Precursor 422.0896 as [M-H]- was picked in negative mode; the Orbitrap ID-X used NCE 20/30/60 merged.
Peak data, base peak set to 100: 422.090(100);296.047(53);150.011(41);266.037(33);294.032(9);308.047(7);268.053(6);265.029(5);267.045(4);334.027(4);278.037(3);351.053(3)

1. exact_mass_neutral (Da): 423.0986
2. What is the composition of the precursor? C22H17ClN3O4-
3. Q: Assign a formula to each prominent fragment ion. 351.053 C19H12ClN2O3-, 294.032 C17H9ClNO2-, 268.053 C16H11ClNO-, 150.011 C8H5ClN-
4. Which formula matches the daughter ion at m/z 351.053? C19H12ClN2O3-
5. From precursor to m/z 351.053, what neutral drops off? C3H5NO
6. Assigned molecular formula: C22H18ClN3O4
7. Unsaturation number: 15
8. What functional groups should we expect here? lactam; benzene ring; indole; piperazine; aryl chloride
9. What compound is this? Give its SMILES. CN1CC(=O)N2C(Cc3cc4c(cc3C2c2c[nH]c3ccc(Cl)cc23)OCO4)C1=O
